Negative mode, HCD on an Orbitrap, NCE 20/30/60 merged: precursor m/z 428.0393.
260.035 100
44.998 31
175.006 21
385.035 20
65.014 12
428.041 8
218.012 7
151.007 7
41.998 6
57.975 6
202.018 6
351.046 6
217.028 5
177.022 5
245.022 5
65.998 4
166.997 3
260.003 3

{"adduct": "[M-H]-", "candidate_formulas": "C17H16ClNO10 (+0.7 ppm), C19H13ClFN5O2S (+0.8 ppm), C14H13FN5O8P (-4.7 ppm), C14H7F4N7O5 (+4.9 ppm); 144 CHNOPSFCl formulas within 5 ppm", "formula": "C19H13ClFN5O2S", "precursor_ion": "C19H12ClFN5O2S-", "fragments": "385.035 C18H11ClFN4OS-; 217.028 C10H6ClN4-; 166.997 C8H4FOS-; 57.975 CNS-; 41.998 CNO-", "groups": "amide, thioether, benzene ring, pyrazole, pyrimidine, aryl fluoride, aryl chloride", "smiles": "NC(=O)C(Sc1nc2c(cnn2-c2cccc(Cl)c2)c(=O)[nH]1)c1ccc(F)cc1"}
